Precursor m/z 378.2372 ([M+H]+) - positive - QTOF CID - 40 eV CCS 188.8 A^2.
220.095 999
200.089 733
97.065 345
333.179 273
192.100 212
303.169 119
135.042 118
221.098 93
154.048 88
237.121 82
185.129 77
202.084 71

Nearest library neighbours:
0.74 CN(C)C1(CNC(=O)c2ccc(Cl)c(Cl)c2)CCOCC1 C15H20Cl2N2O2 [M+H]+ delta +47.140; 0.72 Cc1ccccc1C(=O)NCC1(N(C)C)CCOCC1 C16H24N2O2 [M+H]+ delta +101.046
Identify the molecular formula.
C18H30F3N3O2
Major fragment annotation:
333.179 C16H24F3N2O2+; 220.095 C10H13F3NO+; 200.089 C10H12F2NO+; 192.100 C9H13F3N+; 97.065 C6H9O+
Which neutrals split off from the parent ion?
C2H7N (dimethylamine or ethylamine) to 333.179
Structure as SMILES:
CN(C)C1(CNC(=O)N2CCC(C(F)(F)F)C3(CCC3)C2)CCOCC1
Assigned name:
N-{[4-(dimethylamino)oxan-4-yl]methyl}-9-(trifluoromethyl)-6-azaspiro[3.5]nonane-6-carboxamide
